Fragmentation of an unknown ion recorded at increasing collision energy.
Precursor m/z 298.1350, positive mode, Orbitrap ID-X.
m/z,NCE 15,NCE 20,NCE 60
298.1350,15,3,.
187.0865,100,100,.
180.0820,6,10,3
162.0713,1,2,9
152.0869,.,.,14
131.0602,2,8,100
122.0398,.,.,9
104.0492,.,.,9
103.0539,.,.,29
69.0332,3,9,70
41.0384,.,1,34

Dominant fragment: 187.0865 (C11H11N2O+) at low energy, 131.0602 (C8H7N2+) at high energy.
1. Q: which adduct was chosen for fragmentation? [M+H]+
2. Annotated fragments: 187.0865 C11H11N2O+; 180.0820 C10H11FNO+; 152.0869 C9H11FN+; 131.0602 C8H7N2+; 69.0332 C4H5O+; 41.0384 C3H5+
3. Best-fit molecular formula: C17H16FN3O
4. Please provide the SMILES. CC(Cn1ncc2ccccc21)C(=O)Nc1ccc(F)cc1
